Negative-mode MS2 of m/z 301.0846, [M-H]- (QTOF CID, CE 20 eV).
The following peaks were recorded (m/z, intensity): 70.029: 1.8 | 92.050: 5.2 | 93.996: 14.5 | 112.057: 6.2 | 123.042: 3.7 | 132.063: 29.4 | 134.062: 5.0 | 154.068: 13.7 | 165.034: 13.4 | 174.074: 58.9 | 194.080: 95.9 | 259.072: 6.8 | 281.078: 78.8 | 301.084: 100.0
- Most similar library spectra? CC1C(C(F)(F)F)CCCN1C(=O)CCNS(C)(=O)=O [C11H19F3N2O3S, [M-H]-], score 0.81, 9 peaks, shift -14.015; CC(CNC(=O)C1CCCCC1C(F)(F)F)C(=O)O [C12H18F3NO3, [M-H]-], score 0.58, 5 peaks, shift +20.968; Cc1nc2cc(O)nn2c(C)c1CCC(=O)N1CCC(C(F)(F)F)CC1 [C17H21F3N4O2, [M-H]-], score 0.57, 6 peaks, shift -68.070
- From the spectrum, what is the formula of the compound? C10H17F3N2O3S
- The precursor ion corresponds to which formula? C10H16F3N2O3S-
- Which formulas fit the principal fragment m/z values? 281.078 C10H15F2N2O3S-, 259.072 C8H14F3N2O2S-, 194.080 C8H11F3NO-, 174.074 C8H10F2NO-, 165.034 C4H9N2O3S-, 154.068 C8H9FNO-, 132.063 C6H8F2N-, 93.996 CH4NO2S-
- Structure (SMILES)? CS(=O)(=O)NCCC(=O)N1CCCC(C(F)(F)F)C1
- Chemical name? N-{3-oxo-3-[3-(trifluoromethyl)piperidin-1-yl]propyl}methanesulfonamide
